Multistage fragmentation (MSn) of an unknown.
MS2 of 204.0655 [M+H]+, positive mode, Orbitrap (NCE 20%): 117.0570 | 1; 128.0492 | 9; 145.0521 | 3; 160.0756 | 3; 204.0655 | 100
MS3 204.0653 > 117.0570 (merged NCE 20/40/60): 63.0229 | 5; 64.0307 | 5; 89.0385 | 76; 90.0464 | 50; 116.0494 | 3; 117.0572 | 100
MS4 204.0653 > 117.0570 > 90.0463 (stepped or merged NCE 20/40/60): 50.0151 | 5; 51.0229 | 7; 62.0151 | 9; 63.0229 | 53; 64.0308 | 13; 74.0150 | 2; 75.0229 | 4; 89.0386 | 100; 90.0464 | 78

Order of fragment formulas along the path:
C11H10NO3+ -(C3H3O3)-> C8H7N+ -(CHN)-> C7H6+
formula	C11H9NO3
smiles	COc1cnc2ccccc2c1C(=O)O
